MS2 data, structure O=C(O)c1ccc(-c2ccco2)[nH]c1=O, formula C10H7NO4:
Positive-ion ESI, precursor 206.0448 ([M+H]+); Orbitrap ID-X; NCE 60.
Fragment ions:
# > 30 %
95.0489, 104.0493, 105.0333, 132.0443 [C8H6NO+]
# 5–30 %
77.0384, 89.0384, 96.0442 [C5H6NO+], 206.0448 [C10H8NO4+]
